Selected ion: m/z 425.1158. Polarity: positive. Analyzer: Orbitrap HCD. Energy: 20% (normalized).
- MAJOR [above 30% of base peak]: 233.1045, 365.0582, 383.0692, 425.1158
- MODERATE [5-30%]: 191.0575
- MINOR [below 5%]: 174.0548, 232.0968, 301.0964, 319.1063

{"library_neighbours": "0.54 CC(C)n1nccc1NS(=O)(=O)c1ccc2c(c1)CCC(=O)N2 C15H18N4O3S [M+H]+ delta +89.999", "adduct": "[M+H]+", "neutral_mass": "424.1093", "formula": "C22H20N2O5S", "precursor_ion": "C22H21N2O5S+", "smiles": "Cc1oc2ccc(NS(=O)(=O)c3cccc4cccnc34)cc2c1C(=O)OC(C)C"}
